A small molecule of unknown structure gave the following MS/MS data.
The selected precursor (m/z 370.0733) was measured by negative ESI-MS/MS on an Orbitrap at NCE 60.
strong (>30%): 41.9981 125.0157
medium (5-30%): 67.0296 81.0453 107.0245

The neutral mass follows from [M+Cl]- as 370.0733 - 34.9694 = 335.1039 Da.
34 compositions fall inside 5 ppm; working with C16H18ClN3O3 (+0.7 ppm; RDBE 9).
Taking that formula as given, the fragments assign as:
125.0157 C7H6Cl-, loss of C9H12ClN3O3
107.0245 C5H3N2O-, loss of C11H15Cl2NO2
81.0453 C4H5N2-, loss of C12H13Cl2NO3
67.0296 C3H3N2-, loss of C13H15Cl2NO3
41.9981 CNO-, loss of C15H18Cl2N2O2; cyanate
Note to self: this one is CC(C)(Cc1ccccc1Cl)NC(=O)Cn1ccc(C(=O)O)n1, C16H18ClN3O3.
